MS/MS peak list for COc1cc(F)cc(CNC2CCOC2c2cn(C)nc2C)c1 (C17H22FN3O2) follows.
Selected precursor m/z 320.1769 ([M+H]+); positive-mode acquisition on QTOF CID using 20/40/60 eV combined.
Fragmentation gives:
  Ion m/z  I(rel) %     label
=============================
  320.177       100 C17H23FN3O2+
  139.056        72   C8H8FO+
  224.109        27 C12H15FNO2+
  109.045        25    C7H6F+
  181.122        13
  206.098         8 C12H13FNO+
   83.030         7    C5H4F+
   96.037         7    C6H5F+
   91.055         7     C7H7+
  178.068         6 C10H9FNO+
  150.103         6
  302.167         5 C17H21FN3O+
CCS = 179.8
